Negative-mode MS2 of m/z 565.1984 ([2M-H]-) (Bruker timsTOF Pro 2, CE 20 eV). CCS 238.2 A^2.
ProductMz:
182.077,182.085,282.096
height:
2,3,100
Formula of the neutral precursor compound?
C11H16F3NO4
Which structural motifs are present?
carboxylic acid; amide; piperidine; trifluoromethyl
In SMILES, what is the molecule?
O=C(O)C1CCN(C(=O)CCOCC(F)(F)F)CC1
